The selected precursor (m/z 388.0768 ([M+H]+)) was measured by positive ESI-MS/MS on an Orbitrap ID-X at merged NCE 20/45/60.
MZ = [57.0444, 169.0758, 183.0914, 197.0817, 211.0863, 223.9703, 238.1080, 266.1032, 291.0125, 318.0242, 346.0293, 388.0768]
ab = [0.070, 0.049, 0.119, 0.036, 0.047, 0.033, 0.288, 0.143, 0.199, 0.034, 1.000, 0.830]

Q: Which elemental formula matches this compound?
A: C17H18BrN5O
Q: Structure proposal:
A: Cc1nc(-c2cn3c(n2)-c2ccc(Br)cc2OCC3)n(C(C)C)n1
